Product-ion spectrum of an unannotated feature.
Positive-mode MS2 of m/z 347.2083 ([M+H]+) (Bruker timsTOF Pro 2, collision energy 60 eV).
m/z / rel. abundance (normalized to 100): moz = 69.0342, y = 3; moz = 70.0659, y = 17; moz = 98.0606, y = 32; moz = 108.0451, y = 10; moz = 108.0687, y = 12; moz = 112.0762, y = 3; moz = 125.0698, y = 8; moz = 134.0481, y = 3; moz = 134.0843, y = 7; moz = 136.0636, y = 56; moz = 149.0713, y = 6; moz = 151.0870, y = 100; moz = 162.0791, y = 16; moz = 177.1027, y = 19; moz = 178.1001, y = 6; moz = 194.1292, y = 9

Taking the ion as [M+H]+, the neutral mass is 347.2083 - 1.0073 = 346.2010 Da.
Accurate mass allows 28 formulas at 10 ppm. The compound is C18H26N4O3 (+1.5 ppm, 8 rings plus double bonds).
Candidate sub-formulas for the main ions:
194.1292 C10H16N3O+, loss of C8H11NO2
177.1027 C10H13N2O+, loss of C8H14N2O2
162.0791 C9H10N2O+, loss of C9H17N2O2
151.0870 C8H11N2O+, loss of C10H16N2O2
136.0636 C7H8N2O+, loss of C11H19N2O2
108.0687 C6H8N2+, loss of C12H19N2O3
108.0451 C6H6NO+, loss of C12H21N3O2
98.0606 C5H8NO+, loss of C13H19N3O2
70.0659 C4H8N+, loss of C14H19N3O3; pyrrolinium (proline/pyrrolidine immonium)
Annotation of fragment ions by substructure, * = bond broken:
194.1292 *N1CCN(c2ccc(OC)cn2)CC1
177.1027 *CCN(CC*)c1ccc(OC)cn1
108.0451 *c1ccc(OC)cn1
70.0659 *C1CCN(*)C1
This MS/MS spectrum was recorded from CCC(=O)N1CCC(C(=O)N2CCN(c3ccc(OC)cn3)CC2)C1, which has the formula C18H26N4O3.
